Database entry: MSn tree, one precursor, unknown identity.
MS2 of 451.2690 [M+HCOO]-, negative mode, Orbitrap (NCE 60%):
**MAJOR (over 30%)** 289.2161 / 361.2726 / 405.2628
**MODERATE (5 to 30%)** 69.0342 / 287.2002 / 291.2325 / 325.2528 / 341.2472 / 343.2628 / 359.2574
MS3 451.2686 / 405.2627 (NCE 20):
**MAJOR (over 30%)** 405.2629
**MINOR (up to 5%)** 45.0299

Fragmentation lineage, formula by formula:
C25H39O7-, minus CH2O2 gives C24H37O5-
Formula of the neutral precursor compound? C24H38O5
Biosynthetic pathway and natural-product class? Terpenoids / Steroids / Cholane steroids
SMILES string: CC(CCC(=O)O)C1CCC2C3C(O)CC4CC(=O)CCC4(C)C3CC(O)C12C
Compound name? 7 alpha,12alpha-Dihydroxy-3-ketocholanic acid
